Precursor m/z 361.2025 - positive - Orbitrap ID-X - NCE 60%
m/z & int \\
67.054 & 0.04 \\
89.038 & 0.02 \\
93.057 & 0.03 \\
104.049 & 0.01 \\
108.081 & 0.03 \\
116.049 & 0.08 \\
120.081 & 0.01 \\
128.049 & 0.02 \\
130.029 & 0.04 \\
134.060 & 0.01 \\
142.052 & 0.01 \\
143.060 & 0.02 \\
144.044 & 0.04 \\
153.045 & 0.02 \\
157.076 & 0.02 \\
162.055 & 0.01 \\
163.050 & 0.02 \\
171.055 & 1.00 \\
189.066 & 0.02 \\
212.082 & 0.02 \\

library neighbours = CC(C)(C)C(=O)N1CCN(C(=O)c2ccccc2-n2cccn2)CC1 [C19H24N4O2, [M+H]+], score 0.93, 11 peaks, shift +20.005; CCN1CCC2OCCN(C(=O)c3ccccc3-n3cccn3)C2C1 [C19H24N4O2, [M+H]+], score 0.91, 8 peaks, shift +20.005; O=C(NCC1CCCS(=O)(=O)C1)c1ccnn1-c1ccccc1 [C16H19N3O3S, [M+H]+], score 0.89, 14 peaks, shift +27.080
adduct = [M+H]+
candidate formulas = C22H24N4O (+0.6 ppm), C14H25F5N4O (+1.0 ppm), C18H29FO6 (+1.1 ppm), C9H29ClN10OS (+4.8 ppm); 28 CHNOPSFCl formulas within 5 ppm
formula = C22H24N4O
groups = amide, aniline nitrogen, benzene ring, piperidine, pyrazole
smiles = CN(c1ccccc1)C1CCN(C(=O)c2ccnn2-c2ccccc2)CC1
